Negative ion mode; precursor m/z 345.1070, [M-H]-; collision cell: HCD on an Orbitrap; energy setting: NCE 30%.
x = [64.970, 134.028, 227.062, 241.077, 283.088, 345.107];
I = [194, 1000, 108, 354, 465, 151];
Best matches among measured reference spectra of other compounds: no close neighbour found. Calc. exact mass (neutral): 346.1133. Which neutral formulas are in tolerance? C13H20ClFN6S (0.0 ppm), C13H19F5N2OS (+1.3 ppm), C11H27N2O4PS2 (-2.0 ppm), C13H22N4O3S2 (+2.7 ppm); 44 CHNOPSFCl formulas within 5 ppm. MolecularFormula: C13H22N4O3S2. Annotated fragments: 283.088 C11H15N4O3S-; 241.077 C9H13N4O2S-; 227.062 C8H11N4O2S-; 134.028 C4H8NO2S-; 64.970 HO2S-. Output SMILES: CSCC(C)(O)CNc1ccc(S(=O)(=O)NCC2CC2)nn1. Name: N-(cyclopropylmethyl)-6-{[2-hydroxy-2-methyl-3-(methylsulfanyl)propyl]amino}pyridazine-3-sulfonamide.
